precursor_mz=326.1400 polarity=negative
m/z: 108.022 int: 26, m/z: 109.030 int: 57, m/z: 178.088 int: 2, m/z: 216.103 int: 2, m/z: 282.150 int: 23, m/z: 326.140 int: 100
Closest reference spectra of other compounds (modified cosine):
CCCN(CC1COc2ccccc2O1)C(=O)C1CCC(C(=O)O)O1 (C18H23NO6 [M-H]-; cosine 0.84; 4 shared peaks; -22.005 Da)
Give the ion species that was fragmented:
[M-H]-
Which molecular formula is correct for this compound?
C19H21NO4
Product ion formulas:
282.150 C18H20NO2-; 109.030 C6H5O2-; 108.022 C6H4O2-
Observed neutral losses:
CO2 (carbon dioxide) to 282.150
Which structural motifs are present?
carboxylic acid; tertiary amine; benzene ring
Give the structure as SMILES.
C(C1COc2ccccc2O1)N(CC)Cc1ccccc1C(=O)O
Assigned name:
2-({[(2,3-dihydro-1,4-benzodioxin-2-yl)methyl](ethyl)amino}methyl)benzoic acid
Instrument:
Bruker timsTOF Pro 2
CE:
20 eV
CCS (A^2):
179.1
